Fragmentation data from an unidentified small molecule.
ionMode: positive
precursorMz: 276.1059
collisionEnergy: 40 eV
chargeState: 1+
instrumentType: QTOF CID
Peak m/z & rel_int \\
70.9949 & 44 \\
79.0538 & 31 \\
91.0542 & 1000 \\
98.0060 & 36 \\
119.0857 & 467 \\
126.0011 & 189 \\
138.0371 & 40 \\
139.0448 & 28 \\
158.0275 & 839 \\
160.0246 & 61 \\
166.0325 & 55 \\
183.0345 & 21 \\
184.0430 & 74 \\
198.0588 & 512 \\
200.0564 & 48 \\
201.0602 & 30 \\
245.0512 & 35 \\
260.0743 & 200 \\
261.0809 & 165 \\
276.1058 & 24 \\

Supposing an [M+H]+ ion, M works out to 276.1059 - 1.0073 = 275.0986 Da.
Tolerance 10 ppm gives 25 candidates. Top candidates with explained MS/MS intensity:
C13H11F2N5 +1.4 ppm, 81%
C12H18FNO3S -1.9 ppm, 86%
C15H17NO2S +2.3 ppm, 91%
C10H12F3N5O -2.8 ppm, 77%
C12H21NO2S2 -10.0 ppm, 87%
Given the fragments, C15H17NO2S is the most plausible formula (+2.3 ppm; RDBE 8).
Product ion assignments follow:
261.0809 C14H15NO2S+, loss of a methyl radical (CH3)
260.0743 C14H14NO2S+, loss of CH4
198.0588 C9H12NO2S+, loss of benzene (C6H6)
184.0430 C8H10NO2S+, loss of C7H8
158.0275 C6H8NO2S+, loss of C9H10
126.0011 C5H4NOS+, loss of C10H14O
119.0857 C9H11+, loss of C6H7NO2S
Structural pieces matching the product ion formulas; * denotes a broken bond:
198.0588 *C(C)(C)c1nc(C)c(C(=O)OC)s1
158.0275 *c1nc(C)c(C(=O)OC)s1
126.0011 *C(=O)c1sc(*)nc1C
119.0857 *C(C)(C)c1ccccc1
With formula C15H17NO2S, the structure that explains the spectrum is COC(=O)c1sc(C(C)(C)c2ccccc2)nc1C.
